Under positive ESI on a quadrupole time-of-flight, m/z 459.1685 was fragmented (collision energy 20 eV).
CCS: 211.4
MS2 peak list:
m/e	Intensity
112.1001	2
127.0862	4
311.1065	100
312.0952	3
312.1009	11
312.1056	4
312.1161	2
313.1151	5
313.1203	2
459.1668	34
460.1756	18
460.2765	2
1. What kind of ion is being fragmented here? [M+Na]+
2. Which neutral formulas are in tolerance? C15H23F3N8O4 (-0.4 ppm), C13H28N10O3S2 (+1.3 ppm), C20H28N4O5S (+2.8 ppm), C27H29ClO3 (-2.9 ppm), C12H32N6O7S2 (+4.3 ppm); 186 CHNOPSFCl formulas within 10 ppm
3. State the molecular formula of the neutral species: C20H28N4O5S
4. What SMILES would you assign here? CC(C)(C)c1nc(CN2CCCN(S(=O)(=O)c3ccc4c(c3)OCCO4)CC2)no1
5. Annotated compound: 1-[(5-tert-butyl-1,2,4-oxadiazol-3-yl)methyl]-4-(2,3-dihydro-1,4-benzodioxine-6-sulfonyl)-1,4-diazepane
